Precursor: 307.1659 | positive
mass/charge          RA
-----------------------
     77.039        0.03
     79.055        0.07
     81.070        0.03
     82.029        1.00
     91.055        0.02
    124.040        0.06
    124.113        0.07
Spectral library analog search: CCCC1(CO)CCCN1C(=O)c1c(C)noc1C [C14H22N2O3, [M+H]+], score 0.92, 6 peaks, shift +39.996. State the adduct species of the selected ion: [M+H]+. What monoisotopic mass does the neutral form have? 306.1580. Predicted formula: C16H22N2O4. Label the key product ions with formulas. 124.113 C8H14N+, 124.040 C6H6NO2+, 82.029 C4H4NO+, 81.070 C6H9+, 79.055 C6H7+. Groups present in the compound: ester, amide, methoxy, pyrrolidine. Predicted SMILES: COC(=O)C1CC2CCCCC2N1C(=O)c1c(C)noc1C. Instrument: Bruker timsTOF Pro 2. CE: 60 eV. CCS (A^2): 167.4.
